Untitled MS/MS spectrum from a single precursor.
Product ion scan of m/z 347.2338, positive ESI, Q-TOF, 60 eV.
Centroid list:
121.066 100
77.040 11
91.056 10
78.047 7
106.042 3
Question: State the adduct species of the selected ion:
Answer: [M+H]+
Question: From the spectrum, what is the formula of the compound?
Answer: C20H30N2O3
Question: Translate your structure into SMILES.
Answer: COc1ccc(CN2CCCN(C(=O)C3CCOC(C)C3)CC2)cc1
